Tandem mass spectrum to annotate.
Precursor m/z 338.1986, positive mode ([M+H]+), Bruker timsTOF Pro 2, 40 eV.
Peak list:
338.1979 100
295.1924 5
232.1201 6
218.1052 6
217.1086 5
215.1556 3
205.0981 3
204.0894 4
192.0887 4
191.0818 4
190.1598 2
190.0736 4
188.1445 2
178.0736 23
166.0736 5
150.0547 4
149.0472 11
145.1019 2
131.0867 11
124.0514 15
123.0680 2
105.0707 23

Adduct [M+H]+ -> M = 338.1986 - 1.0073 = 337.1913 Da
Filtering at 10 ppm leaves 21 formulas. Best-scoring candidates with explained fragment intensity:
C16H24FN5O2 -0.2 ppm, 96%
C11H25ClFN9 +2.3 ppm, 63%
C19H23N5O +3.2 ppm, 100%
C19H31NS2 +4.5 ppm, 80%
C16H27N5OS -6.8 ppm, 96%
Scoring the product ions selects C19H23N5O (mass error +3.2 ppm, RDBE 11).
Interpretation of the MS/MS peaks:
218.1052 C10H12N5O+, loss of C9H12
178.0736 C7H8N5O+, loss of C12H16
149.0472 C6H5N4O+, loss of C13H19N
131.0867 C10H11+, loss of C9H13N5O
105.0707 C8H9+, loss of C11H15N5O
Likely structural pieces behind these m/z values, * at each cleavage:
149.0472 *c1nc2c(cnn2C)c(=O)[nH]1
105.0707 *Cc1ccc(C)cc1
Record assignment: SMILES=Cc1ccc(CC2CCCN(c3nc4c(cnn4C)c(=O)[nH]3)C2)cc1; formula=C19H23N5O
